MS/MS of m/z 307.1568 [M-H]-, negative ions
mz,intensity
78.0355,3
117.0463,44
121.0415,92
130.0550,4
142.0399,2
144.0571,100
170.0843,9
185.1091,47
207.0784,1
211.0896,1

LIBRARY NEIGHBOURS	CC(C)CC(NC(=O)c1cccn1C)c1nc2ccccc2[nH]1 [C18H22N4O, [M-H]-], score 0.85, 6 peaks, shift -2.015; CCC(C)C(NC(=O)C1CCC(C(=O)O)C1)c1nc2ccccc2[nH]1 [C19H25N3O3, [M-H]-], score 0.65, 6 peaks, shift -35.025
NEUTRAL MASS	308.1637
FORMULA	C18H20N4O
GROUPS	amide, benzene ring, pyridine, imidazole
NAME	N-[1-(1H-1,3-benzodiazol-2-yl)-2-methylbutyl]pyridine-4-carboxamide
SMILES	CCC(C)C(NC(=O)c1ccncc1)c1nc2ccccc2[nH]1
INSTRUMENT	Bruker timsTOF Pro 2
COLLISION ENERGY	40 eV
CCS	179.1
